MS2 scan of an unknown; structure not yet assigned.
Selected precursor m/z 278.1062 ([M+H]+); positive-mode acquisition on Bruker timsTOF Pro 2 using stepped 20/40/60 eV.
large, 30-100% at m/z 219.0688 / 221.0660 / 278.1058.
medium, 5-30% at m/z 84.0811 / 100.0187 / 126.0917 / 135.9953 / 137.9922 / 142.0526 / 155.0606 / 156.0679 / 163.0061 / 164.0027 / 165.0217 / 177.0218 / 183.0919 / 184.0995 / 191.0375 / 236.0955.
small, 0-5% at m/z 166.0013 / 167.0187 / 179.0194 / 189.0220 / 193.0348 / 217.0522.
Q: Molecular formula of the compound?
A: C14H16ClN3O
Q: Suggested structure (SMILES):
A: CC(=O)NC1CCCN(c2ccc(C#N)c(Cl)c2)C1
